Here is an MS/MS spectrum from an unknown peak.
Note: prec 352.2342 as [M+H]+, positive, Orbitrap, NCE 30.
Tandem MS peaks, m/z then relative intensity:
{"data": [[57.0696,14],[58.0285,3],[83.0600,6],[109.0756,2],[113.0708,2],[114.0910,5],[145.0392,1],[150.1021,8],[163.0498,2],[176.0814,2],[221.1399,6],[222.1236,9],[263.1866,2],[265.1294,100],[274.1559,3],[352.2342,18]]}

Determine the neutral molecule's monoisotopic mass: 351.2270
Precursor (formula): C17H30N5O3+
Q: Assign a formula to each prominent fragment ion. 265.1294 C12H17N4O3+; 222.1236 C11H16N3O2+; 150.1021 C8H12N3+; 83.0600 C4H7N2+; 57.0696 C4H9+
Suggest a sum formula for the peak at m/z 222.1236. C11H16N3O2+
Fragment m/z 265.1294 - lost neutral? C5H13N
Which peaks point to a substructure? 57.0696 = butyl cation
Formula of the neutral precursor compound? C17H29N5O3
Canonical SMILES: C(C(C)C)N(C)C(=O)N1CC(NC(=O)COC)C(c2nccn2C)C1
